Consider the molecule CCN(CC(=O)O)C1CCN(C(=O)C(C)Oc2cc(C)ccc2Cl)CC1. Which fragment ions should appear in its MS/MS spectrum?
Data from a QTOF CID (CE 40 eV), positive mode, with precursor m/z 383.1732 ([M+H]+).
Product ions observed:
Abundant [> 30 %]: m/z 169.0420
Less abundant [5–30 %]: m/z 84.0820; 105.0709; 110.0971; 125.0162; 139.0999; 141.0475
Low abundance [≤ 5 %]: m/z 82.0663; 83.0741; 133.0653; 134.0733; 142.0866
CCS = 187.3
